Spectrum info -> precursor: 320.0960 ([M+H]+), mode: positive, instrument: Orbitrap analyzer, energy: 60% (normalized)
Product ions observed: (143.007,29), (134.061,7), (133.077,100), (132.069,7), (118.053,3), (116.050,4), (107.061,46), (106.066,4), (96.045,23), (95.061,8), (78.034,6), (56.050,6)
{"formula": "C16H15ClFN3O", "smiles": "O=C(Cc1c(F)cccc1Cl)NC1CN(c2ccccn2)C1"}
